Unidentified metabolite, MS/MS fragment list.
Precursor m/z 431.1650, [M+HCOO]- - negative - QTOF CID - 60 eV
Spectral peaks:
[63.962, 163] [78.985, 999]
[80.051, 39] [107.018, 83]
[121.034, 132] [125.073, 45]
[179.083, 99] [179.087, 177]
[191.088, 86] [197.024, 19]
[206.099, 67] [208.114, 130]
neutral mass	386.1664
fragments	208.114 C15H14N-; 179.087 C14H11-; 121.034 C4H9O2S-; 78.985 CH3O2S-; 63.962 O2S-
formula	C21H26N2O3S
groups	urea; benzene ring
smiles	CC(C)S(=O)(=O)CCNC(=O)N1Cc2ccccc2C(c2ccccc2)C1
